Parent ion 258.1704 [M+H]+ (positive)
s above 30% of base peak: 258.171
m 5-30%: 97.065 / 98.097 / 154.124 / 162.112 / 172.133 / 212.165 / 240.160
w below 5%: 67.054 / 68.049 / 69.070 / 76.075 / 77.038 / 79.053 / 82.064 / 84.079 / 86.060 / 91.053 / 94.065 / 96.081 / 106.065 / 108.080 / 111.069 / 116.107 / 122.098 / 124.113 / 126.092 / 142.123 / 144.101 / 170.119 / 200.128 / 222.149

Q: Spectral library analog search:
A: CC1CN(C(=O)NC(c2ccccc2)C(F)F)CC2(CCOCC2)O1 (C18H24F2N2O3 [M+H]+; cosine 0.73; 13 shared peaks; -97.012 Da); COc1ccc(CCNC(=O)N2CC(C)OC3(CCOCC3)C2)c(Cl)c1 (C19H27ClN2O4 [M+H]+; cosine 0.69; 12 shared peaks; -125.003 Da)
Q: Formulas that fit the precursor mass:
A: C13H23NO4 (+1.6 ppm), C14H19N5 (-3.6 ppm), C14H24FNS (+6.9 ppm), C11H20FN5O (-8.0 ppm)
Q: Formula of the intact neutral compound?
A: C13H23NO4
Q: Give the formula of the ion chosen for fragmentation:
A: C13H24NO4+
Q: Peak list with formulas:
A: 240.160 C13H22NO3+, 212.165 C12H22NO2+, 172.133 C9H18NO2+, 162.112 C7H16NO3+, 154.124 C9H16NO+, 98.097 C6H12N+, 97.065 C6H9O+, 77.038 C6H5+
Q: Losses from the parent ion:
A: H2O (water) to 240.160
Q: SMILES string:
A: CC(C)(O)C(=O)N1CC(C)OC2(CCOCC2)C1
Q: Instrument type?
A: Bruker timsTOF Pro 2
Q: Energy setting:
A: 20/40/60 eV combined
Q: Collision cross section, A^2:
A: 157.0
